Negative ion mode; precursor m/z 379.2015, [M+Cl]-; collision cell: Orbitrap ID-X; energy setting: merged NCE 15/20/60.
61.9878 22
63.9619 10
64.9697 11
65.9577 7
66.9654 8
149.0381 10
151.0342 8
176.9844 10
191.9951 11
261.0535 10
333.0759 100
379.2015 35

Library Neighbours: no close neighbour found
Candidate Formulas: C18H28N6O (-1.0 ppm), C13H28F4N6 (+2.7 ppm), C17H32N2O5 (+2.8 ppm), C15H29FN6O2 (-4.4 ppm); 9 CHNOPSFCl formulas within 5 ppm
Formula: C18H28N6O
Groups: secondary amine, urea, pyridine, piperidine
Smiles: n12ccccc1nnc2C(C)NC(=O)NC1CC(C)(C)NC(C)(C)C1
